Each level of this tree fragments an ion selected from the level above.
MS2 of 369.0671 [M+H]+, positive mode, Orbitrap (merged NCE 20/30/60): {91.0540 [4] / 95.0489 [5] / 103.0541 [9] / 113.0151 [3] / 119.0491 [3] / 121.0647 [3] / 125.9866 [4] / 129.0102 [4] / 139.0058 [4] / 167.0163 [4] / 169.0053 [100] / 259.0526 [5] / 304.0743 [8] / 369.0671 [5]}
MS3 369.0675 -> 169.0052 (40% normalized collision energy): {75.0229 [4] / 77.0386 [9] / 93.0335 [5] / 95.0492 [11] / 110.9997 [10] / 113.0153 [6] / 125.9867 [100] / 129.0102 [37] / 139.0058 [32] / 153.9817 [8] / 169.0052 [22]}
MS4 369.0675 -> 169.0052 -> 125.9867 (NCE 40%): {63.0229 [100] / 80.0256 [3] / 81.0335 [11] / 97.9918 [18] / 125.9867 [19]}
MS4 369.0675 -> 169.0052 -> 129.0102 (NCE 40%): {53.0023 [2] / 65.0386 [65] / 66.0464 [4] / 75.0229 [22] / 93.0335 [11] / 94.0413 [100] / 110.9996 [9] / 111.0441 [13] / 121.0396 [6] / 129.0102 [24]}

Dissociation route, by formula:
C16H18ClN2O4S+ -(C8H12N2O2S)-> C8H6ClO2+ -(C2H3O)-> C6H3ClO+
C16H18ClN2O4S+ -(C8H12N2O2S)-> C8H6ClO2+ -(C2O)-> C6H6ClO+
FORMULA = C16H17ClN2O4S
SMILES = C(CNC(=O)c1cc(Cl)ccc1OC)c1ccc(S(N)(=O)=O)cc1
